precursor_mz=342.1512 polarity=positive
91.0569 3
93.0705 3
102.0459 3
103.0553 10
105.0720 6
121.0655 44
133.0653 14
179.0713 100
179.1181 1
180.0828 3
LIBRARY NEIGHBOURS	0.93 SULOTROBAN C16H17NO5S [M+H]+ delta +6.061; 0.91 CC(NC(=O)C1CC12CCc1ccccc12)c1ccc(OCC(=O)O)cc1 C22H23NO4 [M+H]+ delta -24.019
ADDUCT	[M+H]+
CANDIDATE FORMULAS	C17H21F2NO4 (+0.2 ppm), C10H21F2N7O2S (-1.8 ppm), C10H18F3N7O3 (+4.7 ppm), C23H19NO2 (+6.9 ppm), C10H21ClF5N5 (+9.8 ppm); 49 CHNOPSFCl formulas within 10 ppm
FORMULA	C17H21F2NO4
GROUPS	carboxylic acid; amide; benzene ring
SMILES	C(C)(NC(=O)C1CCC(F)(F)CC1)c1ccc(OCC(=O)O)cc1
INSTRUMENT	Bruker timsTOF Pro 2
COLLISION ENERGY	20/40/60 eV combined
CCS	195.6
